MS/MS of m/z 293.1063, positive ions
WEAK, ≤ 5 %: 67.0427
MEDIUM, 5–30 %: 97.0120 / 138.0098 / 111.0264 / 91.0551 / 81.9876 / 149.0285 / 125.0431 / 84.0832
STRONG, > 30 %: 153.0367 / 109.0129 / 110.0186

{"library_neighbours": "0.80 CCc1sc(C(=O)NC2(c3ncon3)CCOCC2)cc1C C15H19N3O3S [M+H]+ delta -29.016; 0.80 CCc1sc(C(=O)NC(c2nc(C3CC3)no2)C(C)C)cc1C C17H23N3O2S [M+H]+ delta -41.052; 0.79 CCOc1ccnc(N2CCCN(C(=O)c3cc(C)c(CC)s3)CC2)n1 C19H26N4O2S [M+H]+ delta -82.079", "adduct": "[M+H]+", "candidate_formulas": "C13H16N4O2S (-1.3 ppm), C8H17ClN8S (+1.7 ppm), C21H12N2 (-3.5 ppm); 42 CHNOPSFCl formulas within 10 ppm", "formula": "C13H16N4O2S", "fragments": "153.0367 C8H9OS+; 149.0285 C8H7NS+; 125.0431 C7H9S+; 111.0264 C6H7S+; 110.0186 C6H6S+; 97.0120 C5H5S+", "smiles": "n1(CC(N)=O)cc(NC(=O)c2cc(C)c(CC)s2)cn1", "name": "N-[1-(carbamoylmethyl)-1H-pyrazol-4-yl]-5-ethyl-4-methylthiophene-2-carboxamide", "instrument": "Bruker timsTOF Pro 2", "collision_energy": "60 eV", "ccs": "250.9"}
